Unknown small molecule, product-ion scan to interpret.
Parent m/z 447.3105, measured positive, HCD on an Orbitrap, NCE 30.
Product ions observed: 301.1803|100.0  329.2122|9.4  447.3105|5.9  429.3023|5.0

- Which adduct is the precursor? [M+H-H2O]+
- Losses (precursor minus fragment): H2O (water) to 429.3023
- Composition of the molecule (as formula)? C27H44O6
- Substructures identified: ketone, alcohol, steroid-type tetracycle
- Please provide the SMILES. CC(C)CCC(O)C(C)(O)C1CCC2(O)C3=CC(=O)C4CC(O)C(O)CC4(C)C3CCC12C
- Name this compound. Ponasterone A
